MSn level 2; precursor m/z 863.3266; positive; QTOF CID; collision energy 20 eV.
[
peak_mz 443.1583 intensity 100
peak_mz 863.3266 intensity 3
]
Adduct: [2M+Na]+
Formula: C24H24N2O5
